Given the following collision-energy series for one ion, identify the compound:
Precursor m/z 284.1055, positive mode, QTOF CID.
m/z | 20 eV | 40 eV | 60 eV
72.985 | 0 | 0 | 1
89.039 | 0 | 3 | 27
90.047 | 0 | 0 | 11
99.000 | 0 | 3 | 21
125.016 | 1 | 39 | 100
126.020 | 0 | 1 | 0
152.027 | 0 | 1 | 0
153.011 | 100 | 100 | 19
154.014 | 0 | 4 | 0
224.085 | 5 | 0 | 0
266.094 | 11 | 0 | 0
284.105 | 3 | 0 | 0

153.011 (C8H6ClO+) is most intense at low collision energy but is overtaken by 125.016 (C7H6Cl+) at high collision energy.
Adduct: [M+H]+
Formula: C14H18ClNO3
Smiles: c1ccc(C)c(Cl)c1C(=O)N(CCC(=O)O)C(C)C
